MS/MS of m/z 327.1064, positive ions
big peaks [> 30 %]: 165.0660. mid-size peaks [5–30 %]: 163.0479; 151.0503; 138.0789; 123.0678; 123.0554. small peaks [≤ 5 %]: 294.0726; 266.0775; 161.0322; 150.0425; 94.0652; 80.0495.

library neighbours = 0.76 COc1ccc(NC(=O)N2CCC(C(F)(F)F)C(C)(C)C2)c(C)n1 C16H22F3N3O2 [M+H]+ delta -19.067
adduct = [M+H]+
formula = C14H13F3N4O2
fragments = 165.0660 C8H9N2O2+; 163.0479 C6H6F3N2+; 151.0503 C7H7N2O2+; 138.0789 C7H10N2O+; 123.0554 C6H7N2O+
smiles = FC(F)(F)c1cc(C(=O)NCc2ccnc(OC)c2)nc(C)n1
instrument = Orbitrap ID-X
collision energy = 60% (normalized)
